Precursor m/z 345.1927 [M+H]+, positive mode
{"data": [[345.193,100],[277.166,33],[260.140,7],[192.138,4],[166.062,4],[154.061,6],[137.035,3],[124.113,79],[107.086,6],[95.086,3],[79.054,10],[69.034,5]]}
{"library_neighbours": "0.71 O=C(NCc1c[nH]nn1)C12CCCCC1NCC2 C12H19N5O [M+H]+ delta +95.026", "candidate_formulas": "C18H24N4O3 (+1.7 ppm), C14H29FO8 (+2.3 ppm), C13H25ClN8O (+4.2 ppm), C16H21FN8 (-5.5 ppm); 43 CHNOPSFCl formulas within 10 ppm", "formula": "C18H24N4O3", "fragments": "277.166 C14H21N4O2+; 260.140 C14H18N3O2+; 166.062 C7H8N3O2+; 154.061 C6H8N3O2+; 124.113 C8H14N+; 107.086 C8H11+; 79.054 C6H7+; 69.034 C4H5O+", "smiles": "Cc1nc(C(=O)NCC2CC3CCC(C2)N3C(=O)C2CC2)cc(=O)[nH]1", "instrument": "Bruker timsTOF Pro 2", "collision_energy": "20/40/60 eV combined", "ccs": "185.4"}
